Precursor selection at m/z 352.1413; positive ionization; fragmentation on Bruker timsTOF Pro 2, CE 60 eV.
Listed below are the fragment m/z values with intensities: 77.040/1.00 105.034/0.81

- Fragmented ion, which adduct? [M+H]+
- Formulas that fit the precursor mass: C18H17N5O3 (+2.5 ppm), C9H20F3N5O6 (-7.2 ppm), C15H27ClNO4P (-7.4 ppm), C12H22ClN5O5 (+8.8 ppm); 65 CHNOPSFCl formulas within 10 ppm
- Formula: C18H17N5O3
- Any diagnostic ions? 105.034 = benzoyl, 77.040 = phenyl
- Structure, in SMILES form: O=C(c1ccccc1)N1CCC(Cn2c(-c3ncccn3)noc2=O)C1
